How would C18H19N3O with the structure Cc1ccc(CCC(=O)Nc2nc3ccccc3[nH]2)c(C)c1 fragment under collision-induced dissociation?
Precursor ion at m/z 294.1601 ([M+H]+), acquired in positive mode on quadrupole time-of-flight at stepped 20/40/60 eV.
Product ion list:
BIG PEAKS [30-100%]: m/z 134.0716 [C7H8N3+]
MID-SIZE PEAKS [5-30%]: m/z 92.0500, 119.0859 [C9H11+], 294.1605 [C18H20N3O+]
SMALL PEAKS [0-5%]: m/z 91.0547 [C7H7+]
CCS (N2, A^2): 167.8
